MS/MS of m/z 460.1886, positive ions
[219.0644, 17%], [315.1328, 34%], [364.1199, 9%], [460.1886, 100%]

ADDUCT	[M+Na]+
CANDIDATE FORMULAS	C22H27N7OS (-0.9 ppm), C20H37FNO2PS2 (+1.5 ppm), C16H29ClF5N5O (+3.0 ppm), C14H25F6N7O2 (+4.5 ppm); 67 CHNOPSFCl formulas within 5 ppm
FORMULA	C22H27N7OS
PRECURSOR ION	C22H27N7NaOS+
FRAGMENTS	364.1199 C17H19N5NaOS+, 315.1328 C16H16N6Na+, 219.0644 C11H8N4Na+
RDBE	13
SMILES	CCN(CC)C(=O)CSc1nc2ccccc2c2nc(CCn3nc(C)cc3C)nn12
INSTRUMENT	Orbitrap ID-X, MSn scans merged into one pseudo-MS2
COLLISION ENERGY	stepped or merged NCE 20/40/45/60
